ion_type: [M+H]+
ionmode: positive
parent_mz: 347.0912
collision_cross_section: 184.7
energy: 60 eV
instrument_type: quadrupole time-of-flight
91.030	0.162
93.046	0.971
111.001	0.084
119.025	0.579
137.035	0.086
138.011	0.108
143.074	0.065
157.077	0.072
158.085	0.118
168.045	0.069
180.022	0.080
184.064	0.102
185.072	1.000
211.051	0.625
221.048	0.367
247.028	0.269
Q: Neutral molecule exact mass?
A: 346.0833
Q: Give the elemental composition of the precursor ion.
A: C16H16ClN4O3+
Q: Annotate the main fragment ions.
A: 247.028 C12H8ClN2O2+; 221.048 C11H10ClN2O+; 185.072 C11H9N2O+; 158.085 C10H10N2+; 137.035 C6H5N2O2+; 111.001 C6H4Cl+; 93.046 C5H5N2+; 91.030 C5H3N2+
Q: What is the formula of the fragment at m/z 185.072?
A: C11H9N2O+
Q: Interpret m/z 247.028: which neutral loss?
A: C4H8N2O
Q: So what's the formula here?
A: C16H15ClN4O3
Q: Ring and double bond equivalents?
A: 11
Q: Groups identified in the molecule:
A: lactam, urea, benzene ring, pyridine, aryl chloride
Q: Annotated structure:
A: O=C1CC(NC(=O)Nc2ccnc(Oc3ccccc3Cl)c2)CN1
